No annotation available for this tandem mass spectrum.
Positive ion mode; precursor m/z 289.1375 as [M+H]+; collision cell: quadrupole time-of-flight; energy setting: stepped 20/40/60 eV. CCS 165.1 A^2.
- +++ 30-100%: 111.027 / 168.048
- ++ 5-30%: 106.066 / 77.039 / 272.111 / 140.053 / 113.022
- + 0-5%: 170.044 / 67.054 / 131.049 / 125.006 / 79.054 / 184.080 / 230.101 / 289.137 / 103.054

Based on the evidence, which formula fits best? C16H20N2OS
What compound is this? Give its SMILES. CN(CCc1cccs1)C(=O)CC(N)c1ccccc1
